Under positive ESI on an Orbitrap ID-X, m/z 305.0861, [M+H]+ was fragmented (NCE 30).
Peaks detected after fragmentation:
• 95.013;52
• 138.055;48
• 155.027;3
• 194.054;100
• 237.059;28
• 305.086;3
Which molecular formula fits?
C11H11F3N4O3
Structure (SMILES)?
Cn1c(C(F)(F)F)nn(CCNC(=O)c2ccco2)c1=O
